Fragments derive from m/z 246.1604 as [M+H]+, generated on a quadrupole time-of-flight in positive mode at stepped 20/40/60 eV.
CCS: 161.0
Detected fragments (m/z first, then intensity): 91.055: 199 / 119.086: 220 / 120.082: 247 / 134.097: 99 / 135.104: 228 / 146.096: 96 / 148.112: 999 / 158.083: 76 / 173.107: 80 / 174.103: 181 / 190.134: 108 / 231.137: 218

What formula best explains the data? C14H19N3O. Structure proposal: CCc1nc(CNc2c(C)cc(C)cc2C)no1.
